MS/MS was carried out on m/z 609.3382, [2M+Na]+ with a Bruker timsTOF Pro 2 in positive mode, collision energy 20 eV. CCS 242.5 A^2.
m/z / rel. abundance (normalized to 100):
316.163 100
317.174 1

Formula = C15H23N3O3
